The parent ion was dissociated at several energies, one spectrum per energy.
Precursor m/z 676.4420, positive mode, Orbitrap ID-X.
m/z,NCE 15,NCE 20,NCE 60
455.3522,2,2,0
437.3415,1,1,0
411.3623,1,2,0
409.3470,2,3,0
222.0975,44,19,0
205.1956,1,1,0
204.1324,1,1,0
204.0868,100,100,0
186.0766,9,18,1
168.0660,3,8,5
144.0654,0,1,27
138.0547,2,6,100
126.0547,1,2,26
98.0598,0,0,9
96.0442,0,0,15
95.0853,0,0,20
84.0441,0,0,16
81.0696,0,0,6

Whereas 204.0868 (C8H14NO5+) is the most intense fragment under gentle conditions, 138.0547 (C7H8NO2+) prevails under harsh ones.
What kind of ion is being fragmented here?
[M+H]+
Key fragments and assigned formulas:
222.0975 C8H16NO6+, 204.0868 C8H14NO5+, 186.0766 C8H12NO4+, 144.0654 C6H10NO3+, 138.0547 C7H8NO2+, 126.0547 C6H8NO2+, 96.0442 C5H6NO+, 95.0853 C7H11+
Which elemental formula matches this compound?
C38H61NO9
From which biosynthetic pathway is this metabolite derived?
Terpenoids; Triterpenoids
SMILES:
CC(=O)NC1C(OC2CCC3(C)C(CCC4(C)C3CC=C3C5CC(C)(C)CCC5(C(=O)O)C(O)CC34C)C2(C)C)OC(CO)C(O)C1O
State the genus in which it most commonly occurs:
Tetrapleura
